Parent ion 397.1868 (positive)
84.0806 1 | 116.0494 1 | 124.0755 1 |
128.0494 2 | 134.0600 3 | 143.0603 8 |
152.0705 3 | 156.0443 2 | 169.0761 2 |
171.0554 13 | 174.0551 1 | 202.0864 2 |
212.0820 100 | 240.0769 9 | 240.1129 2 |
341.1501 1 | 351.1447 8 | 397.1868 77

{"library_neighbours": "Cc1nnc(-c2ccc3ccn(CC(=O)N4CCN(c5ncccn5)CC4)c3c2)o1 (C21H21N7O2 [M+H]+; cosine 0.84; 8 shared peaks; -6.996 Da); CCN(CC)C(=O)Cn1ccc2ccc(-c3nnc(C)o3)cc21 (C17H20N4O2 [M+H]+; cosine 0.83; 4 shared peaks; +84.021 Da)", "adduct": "[M+H]+", "neutral_mass": "396.1798", "formula": "C21H24N4O4", "precursor_ion": "C21H25N4O4+", "neutral_losses": "C2H6O (ethanol) to 351.1447", "groups": "ester, amide, benzene ring, indole, piperidine", "smiles": "O=C(OCC)C1CCCN(C(=O)Cn2ccc3ccc(-c4nnc(C)o4)cc32)C1", "name": "ETHYL 1-{2-[6-(5-METHYL-1,3,4-OXADIAZOL-2-YL)-1H-INDOL-1-YL]ACETYL}PIPERIDINE-3-CARBOXYLATE", "instrument": "Orbitrap ID-X", "collision_energy": "merged NCE 20/45/60"}
